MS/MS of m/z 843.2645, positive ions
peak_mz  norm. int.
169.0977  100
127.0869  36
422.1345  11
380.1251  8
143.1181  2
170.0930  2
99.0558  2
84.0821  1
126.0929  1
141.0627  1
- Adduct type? [2M+H]+
- neutral_monoisotopic_mass: 421.1283
- Which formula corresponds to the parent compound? C17H22F3N3O4S
- Looking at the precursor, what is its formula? C34H45F6N6O8S2+
- Peak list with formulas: 380.1251 C15H21F3N3O3S+; 169.0977 C8H13N2O2+; 127.0869 C6H11N2O+
- What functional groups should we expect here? amide, sulfone, urea, benzene ring, piperidine, trifluoromethyl
- Proposed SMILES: CC(=O)NC1CCN(C(=O)NCc2cc(C(F)(F)F)cc(S(C)(=O)=O)c2)CC1
- Instrument: Bruker timsTOF Pro 2
- CE: 60 eV
- CCS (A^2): 265.8
